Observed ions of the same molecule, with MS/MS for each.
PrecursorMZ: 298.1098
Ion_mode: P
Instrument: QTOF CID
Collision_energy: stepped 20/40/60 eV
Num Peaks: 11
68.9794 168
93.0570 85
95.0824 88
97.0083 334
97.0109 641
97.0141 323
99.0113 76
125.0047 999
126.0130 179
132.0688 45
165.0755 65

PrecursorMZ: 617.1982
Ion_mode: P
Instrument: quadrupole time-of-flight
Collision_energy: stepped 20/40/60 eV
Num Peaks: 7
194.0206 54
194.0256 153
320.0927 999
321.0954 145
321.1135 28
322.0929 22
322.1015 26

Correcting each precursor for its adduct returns 297.1025 from 298.1098 as [M+H]+, 297.1045 from 617.1982 as [2M+Na]+.
Q: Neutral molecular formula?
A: C14H19NO4S
Q: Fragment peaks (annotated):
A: from the [2M+Na]+ precursor, 320.0927 C14H19NNaO4S+; 194.0256 C7H9NNaO2S+
Q: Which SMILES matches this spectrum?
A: Cc1ccc(S(=O)(=O)NC2(C(=O)O)CCCCC2)cc1
Q: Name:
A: 1-(4-methylbenzenesulfonamido)cyclohexane-1-carboxylic acid
